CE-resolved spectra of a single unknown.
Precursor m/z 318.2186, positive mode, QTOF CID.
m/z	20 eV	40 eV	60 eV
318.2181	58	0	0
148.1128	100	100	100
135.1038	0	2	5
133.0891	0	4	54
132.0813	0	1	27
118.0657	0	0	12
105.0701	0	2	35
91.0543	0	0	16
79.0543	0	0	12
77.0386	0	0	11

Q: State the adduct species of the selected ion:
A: [M+H]+
Q: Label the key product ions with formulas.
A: 148.1128 C10H14N+; 133.0891 C9H11N+; 132.0813 C9H10N+; 118.0657 C8H8N+; 105.0701 C8H9+; 91.0543 C7H7+; 77.0386 C6H5+
Q: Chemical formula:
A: C18H27N3O2
Q: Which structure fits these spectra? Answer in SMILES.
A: c1(C)cc(C)cc(N(C)CC(=O)NC2CCN(C(C)=O)CC2)c1
